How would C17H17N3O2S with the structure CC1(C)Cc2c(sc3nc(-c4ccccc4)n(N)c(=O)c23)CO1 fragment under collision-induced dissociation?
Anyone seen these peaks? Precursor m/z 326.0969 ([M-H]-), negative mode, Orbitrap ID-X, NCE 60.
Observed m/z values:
119.0494 <11>; 204.0213 <15>; 268.0524 <21>; 282.0680 <75>; 310.0630 <100>
